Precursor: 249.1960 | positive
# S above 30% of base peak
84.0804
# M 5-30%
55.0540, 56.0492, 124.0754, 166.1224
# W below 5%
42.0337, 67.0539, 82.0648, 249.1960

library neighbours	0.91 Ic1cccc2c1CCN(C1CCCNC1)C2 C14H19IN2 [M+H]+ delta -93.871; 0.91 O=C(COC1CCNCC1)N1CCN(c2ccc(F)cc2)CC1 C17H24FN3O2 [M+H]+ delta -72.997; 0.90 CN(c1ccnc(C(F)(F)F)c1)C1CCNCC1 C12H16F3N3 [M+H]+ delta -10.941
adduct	[M+H]+
formula	C15H24N2O
smiles	Cc1cc(N)c(OC(C)C)cc1C1CCNCC1
instrument	Orbitrap ID-X
collision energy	30% (normalized)
